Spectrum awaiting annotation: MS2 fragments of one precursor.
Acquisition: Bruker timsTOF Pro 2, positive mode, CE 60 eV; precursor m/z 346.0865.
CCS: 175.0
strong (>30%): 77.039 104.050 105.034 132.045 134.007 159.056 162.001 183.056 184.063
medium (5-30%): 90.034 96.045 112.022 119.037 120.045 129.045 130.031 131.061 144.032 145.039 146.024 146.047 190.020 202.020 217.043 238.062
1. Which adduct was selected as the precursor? [M+H]+
2. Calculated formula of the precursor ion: C16H16N3O4S+
3. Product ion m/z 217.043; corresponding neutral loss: C5H7NO3
4. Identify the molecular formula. C16H15N3O4S
5. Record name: methyl 2-(2-{[(5-methyl-1,2-oxazol-3-yl)methyl]sulfanyl}-4-oxo-3,4-dihydroquinazolin-3-yl)acetate
6. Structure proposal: Cc1cc(CSc2nc3ccccc3c(=O)n2CC(=O)OC)no1
